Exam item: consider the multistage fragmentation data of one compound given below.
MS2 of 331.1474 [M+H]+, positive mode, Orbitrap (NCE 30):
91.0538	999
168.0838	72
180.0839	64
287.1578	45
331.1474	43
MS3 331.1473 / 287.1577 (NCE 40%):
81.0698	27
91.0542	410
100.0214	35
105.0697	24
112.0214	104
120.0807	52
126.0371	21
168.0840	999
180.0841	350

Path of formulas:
C18H23N2O2S+, minus CO2 gives C17H23N2S+
Q: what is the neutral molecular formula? C18H22N2O2S
Predicted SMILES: O=C(NCc1nc(C2CCCCC2)cs1)OCc1ccccc1
